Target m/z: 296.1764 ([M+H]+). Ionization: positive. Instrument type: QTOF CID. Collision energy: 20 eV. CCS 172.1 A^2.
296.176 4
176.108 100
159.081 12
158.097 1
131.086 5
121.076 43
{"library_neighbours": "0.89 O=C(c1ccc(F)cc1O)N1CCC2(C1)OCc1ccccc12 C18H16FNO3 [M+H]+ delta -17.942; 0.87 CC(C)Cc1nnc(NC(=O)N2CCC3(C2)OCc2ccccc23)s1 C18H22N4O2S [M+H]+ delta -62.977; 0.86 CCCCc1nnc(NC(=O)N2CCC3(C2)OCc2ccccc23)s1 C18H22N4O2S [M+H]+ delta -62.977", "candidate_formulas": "C18H21N3O (+2.2 ppm), C16H26NO2P (-3.4 ppm), C17H26ClNO (-4.0 ppm), C11H18FN9 (+7.5 ppm), C14H27ClFNO2 (-7.8 ppm); 15 CHNOPSFCl formulas within 10 ppm", "formula": "C18H21N3O", "fragments": "176.108 C11H14NO+; 159.081 C11H11O+; 131.086 C10H11+; 121.076 C7H9N2+", "name": "2-cyclopropyl-5-methyl-N-(4,5,6,7-tetrahydro-1H-indazol-7-yl)benzamide", "smiles": "Cc1ccc(C2CC2)c(C(=O)NC2CCCc3cn[nH]c32)c1"}
